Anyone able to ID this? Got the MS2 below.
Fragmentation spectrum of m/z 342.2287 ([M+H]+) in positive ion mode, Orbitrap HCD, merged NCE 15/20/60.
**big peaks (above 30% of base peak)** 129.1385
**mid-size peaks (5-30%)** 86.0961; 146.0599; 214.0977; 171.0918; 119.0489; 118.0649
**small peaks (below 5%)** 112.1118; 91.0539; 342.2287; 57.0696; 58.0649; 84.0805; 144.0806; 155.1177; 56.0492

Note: [M+H]+ assumed; M = 342.2287 - 1.0073 = 341.2214 Da.
Within 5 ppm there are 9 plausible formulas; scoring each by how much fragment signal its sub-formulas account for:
C19H27N5O -0.4 ppm, 100%
C11H29ClFN9 -1.2 ppm, 86%
C11H31N7O3S +1.5 ppm, 75%
Evidence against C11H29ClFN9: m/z 155.1177 is matched only by C8H15N2O+ from C19H27N5O.
Highest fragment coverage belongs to C19H27N5O, which deviates by -0.4 ppm and has RDBE 9.
So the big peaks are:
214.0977 C12H12N3O+, loss of C7H16N2
171.0918 C11H11N2+, loss of C8H17N3O
146.0599 C9H8NO+, loss of C10H20N4
129.1385 C7H17N2+, loss of C12H11N3O
119.0489 C8H7O+, loss of C11H21N5
118.0649 C8H8N+, loss of C11H20N4O
112.1118 C7H14N+, loss of C12H14N4O
91.0539 C7H7+, loss of C12H21N5O; benzyl/tropylium
86.0961 C5H12N+, loss of C14H16N4O
Solution: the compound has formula C19H27N5O and SMILES CC1(C)CN(C(=O)NCc2ccccc2Cn2cccn2)CCCN1.
